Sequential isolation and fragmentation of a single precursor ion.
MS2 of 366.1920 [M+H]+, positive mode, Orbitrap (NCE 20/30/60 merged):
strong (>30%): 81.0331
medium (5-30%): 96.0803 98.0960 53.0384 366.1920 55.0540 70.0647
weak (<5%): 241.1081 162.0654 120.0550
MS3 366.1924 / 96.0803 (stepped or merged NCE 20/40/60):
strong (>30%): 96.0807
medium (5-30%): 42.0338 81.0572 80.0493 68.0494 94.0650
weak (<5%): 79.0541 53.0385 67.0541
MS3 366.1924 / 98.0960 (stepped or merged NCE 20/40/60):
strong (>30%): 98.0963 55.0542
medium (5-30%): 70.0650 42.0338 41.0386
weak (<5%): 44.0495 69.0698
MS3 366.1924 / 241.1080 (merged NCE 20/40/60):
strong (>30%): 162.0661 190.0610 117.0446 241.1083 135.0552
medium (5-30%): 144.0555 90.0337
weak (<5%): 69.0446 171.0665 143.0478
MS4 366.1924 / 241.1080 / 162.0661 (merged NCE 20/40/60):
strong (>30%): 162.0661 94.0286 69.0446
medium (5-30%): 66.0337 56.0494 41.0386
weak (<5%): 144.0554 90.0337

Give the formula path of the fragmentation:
C20H24N5O2+, minus C14H14N4O2 gives C6H10N+
C20H24N5O2+, minus C14H12N4O2 gives C6H12N+
C20H24N5O2+, minus C7H11NO gives C13H13N4O+
1. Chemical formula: C20H23N5O2
2. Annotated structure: CN1CCC(N(Cc2ccco2)C(=O)c2cccc(-n3cccn3)n2)CC1
